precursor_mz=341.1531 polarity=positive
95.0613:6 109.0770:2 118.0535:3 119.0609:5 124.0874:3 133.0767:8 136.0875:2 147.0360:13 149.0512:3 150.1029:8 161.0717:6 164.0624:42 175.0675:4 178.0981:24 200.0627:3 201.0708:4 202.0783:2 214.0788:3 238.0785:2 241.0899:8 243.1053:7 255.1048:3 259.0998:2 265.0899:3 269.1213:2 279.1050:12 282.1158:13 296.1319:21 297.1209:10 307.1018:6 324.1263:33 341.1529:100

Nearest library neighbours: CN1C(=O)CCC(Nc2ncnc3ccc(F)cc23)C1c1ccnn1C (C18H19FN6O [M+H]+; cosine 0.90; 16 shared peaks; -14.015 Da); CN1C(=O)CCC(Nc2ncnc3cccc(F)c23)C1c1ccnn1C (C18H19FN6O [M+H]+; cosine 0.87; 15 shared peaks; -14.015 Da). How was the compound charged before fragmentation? [M+H]+. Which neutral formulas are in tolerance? C17H17FN6O (+3.0 ppm), C19H23F3S (-4.2 ppm), C13H22F6O3 (-4.4 ppm); 57 CHNOPSFCl formulas within 10 ppm. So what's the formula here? C17H17FN6O. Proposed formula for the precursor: C17H18FN6O+. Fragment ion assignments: 324.1263 C17H15FN5O+, 178.0981 C9H12N3O+, 164.0624 C8H7FN3+. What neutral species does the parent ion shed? H3N (ammonia) to 324.1263. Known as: (5R,6R)-5-[(6-fluoroquinazolin-4-yl)amino]-6-(1-methyl-1H-pyrazol-5-yl)piperidin-2-one. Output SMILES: Cn1nccc1C1NC(=O)CCC1Nc1ncnc2ccc(F)cc12. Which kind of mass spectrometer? Bruker timsTOF Pro 2. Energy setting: 20/40/60 eV combined. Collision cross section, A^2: 178.6.
